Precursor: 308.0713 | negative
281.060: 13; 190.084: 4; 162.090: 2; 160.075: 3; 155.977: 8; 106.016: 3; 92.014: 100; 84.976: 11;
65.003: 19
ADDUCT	[M-H]-
NEUTRAL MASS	309.0783
CANDIDATE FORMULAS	C13H15N3O4S (+0.8 ppm), C7H18Cl2FN5O3 (+4.9 ppm), C12H18F2NO2PS (+7.1 ppm), C11H18ClFN3O2P (-7.6 ppm), C13H16ClN5S (-9.4 ppm); 56 CHNOPSFCl formulas within 10 ppm
FORMULA	C13H15N3O4S
SMILES	N#Cc1ccc(S(=O)(=O)N2CC(=O)NC3CCCCC32)o1
NAME	5-[(3-oxo-decahydroquinoxalin-1-yl)sulfonyl]furan-2-carbonitrile
INSTRUMENT	Bruker timsTOF Pro 2
COLLISION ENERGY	40 eV
CCS	168.1
